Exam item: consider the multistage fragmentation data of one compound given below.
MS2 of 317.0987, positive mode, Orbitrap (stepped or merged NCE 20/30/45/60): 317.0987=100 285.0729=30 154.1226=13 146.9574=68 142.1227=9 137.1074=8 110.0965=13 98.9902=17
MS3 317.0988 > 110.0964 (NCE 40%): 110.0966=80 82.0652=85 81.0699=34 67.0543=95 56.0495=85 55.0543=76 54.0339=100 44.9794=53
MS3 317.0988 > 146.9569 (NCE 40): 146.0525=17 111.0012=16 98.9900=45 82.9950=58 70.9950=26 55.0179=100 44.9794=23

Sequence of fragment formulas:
C13H21N2O3S2+ -(C6H9NO3S2)-> C7H12N+
C13H21N2O3S2+ -(C9H18N2O)-> C4H3O2S2+
Ionized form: [M+H]+. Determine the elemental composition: C13H20N2O3S2. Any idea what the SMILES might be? COC1CCN(C2CN(S(=O)(=O)c3cccs3)C2)CC1.
